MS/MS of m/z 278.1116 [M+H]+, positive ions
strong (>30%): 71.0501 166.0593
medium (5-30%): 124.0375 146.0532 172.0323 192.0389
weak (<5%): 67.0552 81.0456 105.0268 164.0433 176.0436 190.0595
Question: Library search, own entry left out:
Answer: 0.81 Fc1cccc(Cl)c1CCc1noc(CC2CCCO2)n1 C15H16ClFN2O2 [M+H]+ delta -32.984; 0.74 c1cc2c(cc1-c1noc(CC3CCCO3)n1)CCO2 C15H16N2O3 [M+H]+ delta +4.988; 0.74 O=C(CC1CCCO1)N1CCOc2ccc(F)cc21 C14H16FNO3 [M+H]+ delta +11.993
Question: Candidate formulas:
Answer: C11H14F3N3O2 (+1.8 ppm), C8H16ClN7O2 (-3.9 ppm), C9H19F3NO3P (-4.1 ppm), C14H13F2N3O (+6.0 ppm), C11H17F2N3OS (-6.2 ppm); 19 CHNOPSFCl formulas within 10 ppm
Question: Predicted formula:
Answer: C11H14F3N3O2
Question: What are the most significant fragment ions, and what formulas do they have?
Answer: 192.0389 C6H5F3N3O+, 190.0595 C7H7F3N3+, 166.0593 C5H7F3N3+, 71.0501 C4H7O+
Question: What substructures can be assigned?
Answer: amide, pyrazole, trifluoromethyl
Question: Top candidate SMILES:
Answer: Cn1nc(NC(=O)CC2CCCO2)cc1C(F)(F)F
Question: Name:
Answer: N-[1-methyl-5-(trifluoromethyl)-1H-pyrazol-3-yl]-2-(oxolan-2-yl)acetamide
Question: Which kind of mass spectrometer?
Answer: Bruker timsTOF Pro 2
Question: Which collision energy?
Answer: 40 eV
Question: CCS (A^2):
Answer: 156.7
